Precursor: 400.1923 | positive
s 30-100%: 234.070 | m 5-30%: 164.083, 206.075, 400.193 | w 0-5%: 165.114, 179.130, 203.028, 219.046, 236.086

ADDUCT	[M+H]+
NEUTRAL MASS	399.1841
FORMULA	C19H25N7OS
SMILES	C1C(c2n[nH]c(C)n2)CCCN1Cc1csc(-c2c(C)c(C)nn(C)c2=O)n1
INSTRUMENT	Bruker timsTOF Pro 2
COLLISION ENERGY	40 eV
CCS	194.1
